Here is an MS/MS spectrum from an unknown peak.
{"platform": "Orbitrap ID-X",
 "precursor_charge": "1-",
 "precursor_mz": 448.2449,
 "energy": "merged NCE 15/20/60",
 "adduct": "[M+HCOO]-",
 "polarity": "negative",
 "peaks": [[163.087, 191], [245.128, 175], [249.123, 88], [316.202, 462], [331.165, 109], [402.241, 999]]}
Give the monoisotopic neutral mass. 403.2471. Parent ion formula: C23H34N3O6-. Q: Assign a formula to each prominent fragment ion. 402.241 C22H32N3O4-, 331.165 C18H23N2O4-, 316.202 C18H26N3O2-, 249.123 C13H17N2O3-. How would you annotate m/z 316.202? C18H26N3O2-. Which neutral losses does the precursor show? CH2O2 (formic acid from the adduct) to 402.241. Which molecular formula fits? C22H33N3O4. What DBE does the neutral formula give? 8. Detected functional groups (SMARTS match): ester; amide; piperidine; pyrrolidine. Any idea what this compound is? PROPAN-2-YL 2,4-DIMETHYL-5-{4-[2-OXO-2-(PYRROLIDIN-1-YL)ETHYL]PIPERIDINE-1-CARBONYL}-1H-PYRROLE-3-CARBOXYLATE. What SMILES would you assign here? Cc1[nH]c(C(=O)N2CCC(CC(=O)N3CCCC3)CC2)c(C)c1C(=O)OC(C)C.
